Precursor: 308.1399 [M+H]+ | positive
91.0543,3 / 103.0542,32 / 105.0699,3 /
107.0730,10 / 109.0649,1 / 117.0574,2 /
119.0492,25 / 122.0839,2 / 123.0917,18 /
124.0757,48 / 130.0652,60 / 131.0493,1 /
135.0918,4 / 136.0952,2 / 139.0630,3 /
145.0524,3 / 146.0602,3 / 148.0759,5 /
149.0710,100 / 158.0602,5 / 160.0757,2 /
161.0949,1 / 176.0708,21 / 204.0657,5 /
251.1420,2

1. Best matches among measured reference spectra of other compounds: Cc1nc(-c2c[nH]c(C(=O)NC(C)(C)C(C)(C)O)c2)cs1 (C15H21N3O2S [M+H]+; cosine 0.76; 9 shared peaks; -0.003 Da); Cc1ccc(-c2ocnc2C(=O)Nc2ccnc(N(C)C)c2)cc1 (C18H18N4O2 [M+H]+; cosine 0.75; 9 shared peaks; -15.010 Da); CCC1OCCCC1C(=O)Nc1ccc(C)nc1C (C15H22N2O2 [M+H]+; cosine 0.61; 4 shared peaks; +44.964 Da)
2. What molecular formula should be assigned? C18H17N3O2
3. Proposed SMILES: Cc1ccc(-c2ocnc2C(=O)Nc2cc(C)nc(C)c2)cc1
4. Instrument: Orbitrap ID-X
5. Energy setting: 60% (normalized)
